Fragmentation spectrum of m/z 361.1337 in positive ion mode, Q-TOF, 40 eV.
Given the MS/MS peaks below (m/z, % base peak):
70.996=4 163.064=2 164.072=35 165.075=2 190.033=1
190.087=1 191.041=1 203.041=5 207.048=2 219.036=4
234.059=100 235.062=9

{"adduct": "[M+H]+", "formula": "C17H20N4O3S", "smiles": "COc1ccc(-c2nc(CN(C)Cc3noc(C)n3)cs2)cc1OC"}
